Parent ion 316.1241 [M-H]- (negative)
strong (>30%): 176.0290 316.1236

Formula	C15H19N5OS
Fragments	176.0290 C8H6N3S-
Rdbe	9
Name	1-(1-methylpiperidin-4-yl)-3-(3-phenyl-1,2,4-thiadiazol-5-yl)urea
Smiles	CN1CCC(NC(=O)Nc2nc(-c3ccccc3)ns2)CC1
Instrument	Bruker timsTOF Pro 2
Collision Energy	stepped 20/40/60 eV
Ccs	192.7
